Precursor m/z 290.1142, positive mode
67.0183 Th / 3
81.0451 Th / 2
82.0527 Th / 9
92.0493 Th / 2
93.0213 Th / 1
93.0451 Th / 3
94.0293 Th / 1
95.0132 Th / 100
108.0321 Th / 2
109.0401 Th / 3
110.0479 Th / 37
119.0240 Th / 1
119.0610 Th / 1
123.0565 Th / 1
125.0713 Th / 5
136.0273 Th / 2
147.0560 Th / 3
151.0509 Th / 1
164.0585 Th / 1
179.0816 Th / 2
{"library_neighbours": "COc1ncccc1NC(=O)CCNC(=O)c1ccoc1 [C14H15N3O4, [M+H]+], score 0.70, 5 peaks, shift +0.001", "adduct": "[M+H]+", "formula": "C14H15N3O4", "fragments": "125.0713 C6H9N2O+; 110.0479 C5H6N2O+; 95.0132 C5H3O2+; 93.0451 C5H5N2+; 82.0527 C4H6N2+", "smiles": "c1cocc1C(=O)NCCC(=O)Nc1ccc(OC)nc1", "instrument": "Bruker timsTOF Pro 2", "collision_energy": "60 eV", "ccs": "167.7"}
